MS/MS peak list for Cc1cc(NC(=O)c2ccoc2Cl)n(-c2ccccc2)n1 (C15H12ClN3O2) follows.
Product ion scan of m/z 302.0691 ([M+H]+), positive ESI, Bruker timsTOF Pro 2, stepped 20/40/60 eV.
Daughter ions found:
72.9847|11; 86.9639|18; 100.9796|4; 128.9744|99; 174.1032|3; 175.0873|7; 200.0823|2; 266.0933|2; 302.0702|100
